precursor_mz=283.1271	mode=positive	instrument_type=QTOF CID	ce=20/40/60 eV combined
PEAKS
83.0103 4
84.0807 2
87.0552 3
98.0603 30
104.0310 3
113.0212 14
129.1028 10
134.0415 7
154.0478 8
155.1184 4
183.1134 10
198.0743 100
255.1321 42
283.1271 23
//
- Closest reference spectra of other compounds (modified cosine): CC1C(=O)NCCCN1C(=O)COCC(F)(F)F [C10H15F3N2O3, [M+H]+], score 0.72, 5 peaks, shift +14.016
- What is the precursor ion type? [M+H]+
- Exact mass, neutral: 282.1191
- Anyone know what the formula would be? C11H17F3N2O3
- Can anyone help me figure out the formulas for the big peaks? 255.1321 C10H18F3N2O2+; 198.0743 C7H11F3NO2+; 155.1184 C8H15N2O+; 154.0478 C5H7F3NO+; 134.0415 C5H6F2NO+; 129.1028 C6H13N2O+; 113.0212 C3H4F3O+; 98.0603 C5H8NO+
- Candidate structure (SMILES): CCC1C(=O)NCCN1C(=O)CCOCC(F)(F)F
